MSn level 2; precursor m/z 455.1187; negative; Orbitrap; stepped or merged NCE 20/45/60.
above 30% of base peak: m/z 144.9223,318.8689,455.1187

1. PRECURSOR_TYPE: [M-H]-
2. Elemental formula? C24H25ClN2O3S
